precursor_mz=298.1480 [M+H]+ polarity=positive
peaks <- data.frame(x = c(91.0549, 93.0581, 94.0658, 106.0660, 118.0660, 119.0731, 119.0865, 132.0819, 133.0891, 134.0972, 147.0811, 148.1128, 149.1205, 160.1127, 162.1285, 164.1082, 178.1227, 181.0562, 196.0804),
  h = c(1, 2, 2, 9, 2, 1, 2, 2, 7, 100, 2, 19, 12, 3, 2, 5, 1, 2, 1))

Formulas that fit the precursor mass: C15H21ClFN3 (-0.3 ppm), C10H18F3N5O2 (-1.8 ppm), C15H23NO3S (+2.9 ppm), C10H21F2N5OS (-9.3 ppm); 19 CHNOPSFCl formulas within 10 ppm. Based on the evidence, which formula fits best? C15H23NO3S. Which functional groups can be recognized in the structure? aniline nitrogen; sulfonamide; benzene ring. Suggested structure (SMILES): CC(C)(C)c1ccc(NS(=O)(=O)CC2CCCO2)cc1. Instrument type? Bruker timsTOF Pro 2. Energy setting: 40 eV. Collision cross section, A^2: 171.8.
